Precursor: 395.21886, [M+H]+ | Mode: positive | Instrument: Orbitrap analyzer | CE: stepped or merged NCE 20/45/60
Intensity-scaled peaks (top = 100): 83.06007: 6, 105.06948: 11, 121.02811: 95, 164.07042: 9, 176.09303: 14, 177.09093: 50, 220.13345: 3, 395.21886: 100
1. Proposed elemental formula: C21H26N6O2
2. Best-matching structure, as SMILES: CCCCOc1ccc(C(=O)NCCNc2cc(-n3ccnc3C)ncn2)cc1
